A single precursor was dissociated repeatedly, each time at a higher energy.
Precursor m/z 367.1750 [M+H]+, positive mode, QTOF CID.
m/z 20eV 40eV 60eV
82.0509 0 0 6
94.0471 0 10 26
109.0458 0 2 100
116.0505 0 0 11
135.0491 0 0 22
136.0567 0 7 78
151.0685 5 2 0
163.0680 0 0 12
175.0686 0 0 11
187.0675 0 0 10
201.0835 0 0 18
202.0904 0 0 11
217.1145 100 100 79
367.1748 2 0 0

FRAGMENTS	202.0904 C12H11FN2+; 175.0686 C7H9F2N2O+; 163.0680 C6H9F2N2O+; 136.0567 C5H8F2NO+; 116.0505 C5H7FNO+; 94.0471 C3H6F2N+
FORMULA	C18H21F3N4O
SMILES	CC1(C)CN(CC(=O)NCC(F)F)C1c1nccn1-c1ccc(F)cc1
